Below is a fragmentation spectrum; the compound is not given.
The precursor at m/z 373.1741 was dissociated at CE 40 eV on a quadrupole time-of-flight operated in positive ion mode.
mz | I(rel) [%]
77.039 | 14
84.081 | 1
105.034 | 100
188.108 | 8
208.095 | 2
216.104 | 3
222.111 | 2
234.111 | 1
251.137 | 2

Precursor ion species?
[M+H]+
State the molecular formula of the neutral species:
C18H23F3N2O3
What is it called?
1-benzoyl-N-(1,1,1-trifluoro-2-hydroxypentan-3-yl)piperidine-3-carboxamide
What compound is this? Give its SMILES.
FC(F)(F)C(O)C(CC)NC(=O)C1CCCN(C(=O)c2ccccc2)C1
